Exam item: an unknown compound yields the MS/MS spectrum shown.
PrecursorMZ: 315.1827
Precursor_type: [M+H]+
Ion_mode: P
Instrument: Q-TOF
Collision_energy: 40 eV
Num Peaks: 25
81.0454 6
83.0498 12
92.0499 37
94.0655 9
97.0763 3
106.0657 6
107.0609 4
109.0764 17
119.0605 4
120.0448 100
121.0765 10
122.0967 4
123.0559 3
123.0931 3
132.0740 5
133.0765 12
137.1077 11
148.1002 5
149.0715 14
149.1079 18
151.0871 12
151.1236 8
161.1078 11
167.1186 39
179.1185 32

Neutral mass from [M+H]+: 315.1827 - 1.0073 = 314.1754 Da.
Within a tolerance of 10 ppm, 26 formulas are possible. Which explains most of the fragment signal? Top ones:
C14H23FN4O3 0.0 ppm, 99%
C15H27N2O3P -1.6 ppm, 98%
C17H22N4O2 +3.7 ppm, 98%
C10H19FN10O +8.6 ppm, 99%
Candidate C17H22N4O2 preferred (+3.7 ppm, RDBE 9); candidates such as C14H23FN4O3 achieve the same coverage only with more heteroatom kinds.
Here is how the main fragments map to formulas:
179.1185 C10H15N2O+, loss of C7H8N2O
167.1186 C9H15N2O+, loss of C8H8N2O
149.1079 C9H13N2+, loss of C8H10N2O2
149.0715 C8H9N2O+, loss of C9H14N2O
120.0448 C7H6NO+, loss of C10H17N3O
109.0764 C6H9N2+, loss of C11H14N2O2
92.0499 C6H6N+, loss of C11H17N3O2
Putative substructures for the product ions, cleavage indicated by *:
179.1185 *CC1CCOC1c1cnn(CC)c1
167.1186 *C1CCOC1c1cnn(CC)c1
149.0715 *CNC(=O)c1cccnc1C
120.0448 *C(=O)c1cccnc1C
All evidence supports C17H22N4O2 with the connectivity n1(CC)cc(C2OCCC2CNC(=O)c2cccnc2C)cn1.
